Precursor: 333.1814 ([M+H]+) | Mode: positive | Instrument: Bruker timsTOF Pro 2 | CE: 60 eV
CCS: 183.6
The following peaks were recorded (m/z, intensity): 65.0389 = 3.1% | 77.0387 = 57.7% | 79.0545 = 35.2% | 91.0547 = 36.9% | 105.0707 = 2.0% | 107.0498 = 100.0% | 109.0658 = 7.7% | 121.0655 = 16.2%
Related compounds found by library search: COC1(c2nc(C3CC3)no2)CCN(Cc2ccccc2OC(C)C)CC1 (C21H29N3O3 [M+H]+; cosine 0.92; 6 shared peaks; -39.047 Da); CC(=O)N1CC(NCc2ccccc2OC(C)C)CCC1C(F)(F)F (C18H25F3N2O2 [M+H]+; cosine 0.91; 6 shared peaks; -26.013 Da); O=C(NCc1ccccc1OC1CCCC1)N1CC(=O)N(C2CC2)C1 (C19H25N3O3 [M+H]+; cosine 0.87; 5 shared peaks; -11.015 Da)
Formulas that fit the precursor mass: C10H26ClFN6O3 (+0.7 ppm), C18H24N2O4 (+1.6 ppm), C16H21FN6O (-5.9 ppm), C11H21FN8O3 (+6.2 ppm); 34 CHNOPSFCl formulas within 10 ppm
Neutral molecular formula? C18H24N2O4
Annotate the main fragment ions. 121.0655 C8H9O+; 107.0498 C7H7O+; 91.0547 C7H7+; 79.0545 C6H7+; 77.0387 C6H5+
Structural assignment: C(CN1C(=O)CCC1=O)C(=O)NCc1ccccc1OCC(C)C
